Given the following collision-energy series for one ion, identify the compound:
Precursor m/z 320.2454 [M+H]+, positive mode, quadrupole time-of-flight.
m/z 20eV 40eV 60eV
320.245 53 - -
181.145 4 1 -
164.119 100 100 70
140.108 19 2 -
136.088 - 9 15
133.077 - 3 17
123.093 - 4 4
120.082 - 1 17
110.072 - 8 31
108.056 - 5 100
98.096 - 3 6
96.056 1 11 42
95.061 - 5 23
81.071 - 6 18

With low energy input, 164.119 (C9H14N3+) is the prominent product ion; with high energy input, 108.056 (C5H6N3+) is.
formula	C17H29N5O
smiles	CC(=O)NC1CCC(NC2CCCN(c3ccnn3C)C2)CC1
